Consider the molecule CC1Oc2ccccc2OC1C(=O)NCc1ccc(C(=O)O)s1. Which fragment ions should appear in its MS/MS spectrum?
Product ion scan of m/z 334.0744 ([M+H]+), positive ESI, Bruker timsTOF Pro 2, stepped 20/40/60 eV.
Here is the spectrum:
	85.011 [5.5%] C4H5S+
	97.011 [12.0%] C5H5S+
	103.055 [4.4%] C8H7+
	113.006 [30.7%] C5H5OS+
	121.029 [3.3%] C7H5O2+
	121.065 [5.1%] C8H9O+
	141.001 [100.0%] C6H5O2S+
	149.060 [7.8%] C9H9O2+
	177.055 [8.6%] C10H9O3+
	206.082 [3.7%] C11H12NO3+
	334.074 [2.3%] C16H16NO5S+
